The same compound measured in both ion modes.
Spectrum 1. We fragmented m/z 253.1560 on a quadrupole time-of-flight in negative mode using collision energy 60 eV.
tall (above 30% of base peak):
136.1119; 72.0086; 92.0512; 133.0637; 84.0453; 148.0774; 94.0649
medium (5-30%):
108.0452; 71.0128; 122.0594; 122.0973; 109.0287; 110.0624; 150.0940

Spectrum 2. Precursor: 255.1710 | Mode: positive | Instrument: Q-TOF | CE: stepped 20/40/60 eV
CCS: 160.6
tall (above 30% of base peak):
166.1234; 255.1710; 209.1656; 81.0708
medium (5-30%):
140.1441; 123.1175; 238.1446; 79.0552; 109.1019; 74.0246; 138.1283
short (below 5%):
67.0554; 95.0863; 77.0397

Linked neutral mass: 254.1633 from 253.1560 as [M-H]-, 254.1637 from 255.1710 as [M+H]+
Question: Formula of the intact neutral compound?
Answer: C13H22N2O3
Question: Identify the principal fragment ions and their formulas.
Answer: from the [M-H]- precursor, 148.0774 C9H10NO-; 136.1119 C9H14N-; 92.0512 C6H6N-; 84.0453 C4H6NO-; 72.0086 C2H2NO2-
Question: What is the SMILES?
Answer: CC1CC2(CCCC2)CN1C(=O)CC(N)C(=O)O
